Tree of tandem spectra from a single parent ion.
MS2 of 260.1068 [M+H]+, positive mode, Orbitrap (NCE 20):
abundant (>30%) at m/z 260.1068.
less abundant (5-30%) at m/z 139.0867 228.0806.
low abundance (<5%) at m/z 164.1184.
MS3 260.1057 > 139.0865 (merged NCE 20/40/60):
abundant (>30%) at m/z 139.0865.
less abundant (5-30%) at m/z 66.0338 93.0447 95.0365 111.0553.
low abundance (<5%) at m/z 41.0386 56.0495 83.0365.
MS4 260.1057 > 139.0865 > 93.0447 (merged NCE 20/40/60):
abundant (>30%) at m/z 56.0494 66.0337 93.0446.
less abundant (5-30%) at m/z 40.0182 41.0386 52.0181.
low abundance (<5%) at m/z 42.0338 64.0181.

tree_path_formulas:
C10H18N3O3S+ -(C3H7NO2S)-> C7H11N2O+ -(C2H6O)-> C5H5N2+
Neutral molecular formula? C10H17N3O3S
Deduced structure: O=S(=O)(NCC)c1cc(NCCOC)ccn1
